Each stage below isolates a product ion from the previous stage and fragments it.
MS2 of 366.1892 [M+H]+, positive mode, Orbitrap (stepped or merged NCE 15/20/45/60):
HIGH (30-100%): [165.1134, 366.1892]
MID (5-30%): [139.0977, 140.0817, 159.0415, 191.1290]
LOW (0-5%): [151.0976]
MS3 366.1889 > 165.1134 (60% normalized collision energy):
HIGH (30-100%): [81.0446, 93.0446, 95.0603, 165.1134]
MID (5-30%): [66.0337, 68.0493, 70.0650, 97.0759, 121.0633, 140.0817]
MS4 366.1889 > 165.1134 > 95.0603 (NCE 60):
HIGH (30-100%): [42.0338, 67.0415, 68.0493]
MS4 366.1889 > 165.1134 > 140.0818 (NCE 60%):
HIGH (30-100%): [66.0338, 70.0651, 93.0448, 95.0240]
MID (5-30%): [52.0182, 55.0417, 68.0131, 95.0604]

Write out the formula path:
C18H23F3N5+ -(C10H10F3N)-> C8H13N4+ -(C3H6N2)-> C5H7N2+
{"formula": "C18H22F3N5", "name": "N,N-dimethyl-2-(4-{[2-(trifluoromethyl)phenyl]methyl}piperazin-1-yl)pyrimidin-4-amine", "smiles": "CN(C)c1ccnc(N2CCN(Cc3ccccc3C(F)(F)F)CC2)n1"}
